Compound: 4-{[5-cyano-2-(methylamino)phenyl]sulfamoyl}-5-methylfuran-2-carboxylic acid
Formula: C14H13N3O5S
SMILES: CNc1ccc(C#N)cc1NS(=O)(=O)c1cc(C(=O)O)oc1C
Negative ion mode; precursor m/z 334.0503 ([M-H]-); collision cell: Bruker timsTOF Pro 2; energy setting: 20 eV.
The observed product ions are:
m/z (Th),height [%],Ion
81.0350,7,C5H5O-
125.0235,3,C6H5O3-
144.9968,92,C5H5O3S-
145.0651,13,
156.0570,7,
184.0875,2,
188.0834,12,
188.9860,3,C6H5O5S-
197.0723,39,
208.0187,5,C8H6N3O2S-
211.0754,12,
290.0610,100,C13H12N3O3S-
334.0512,6,C14H12N3O5S-
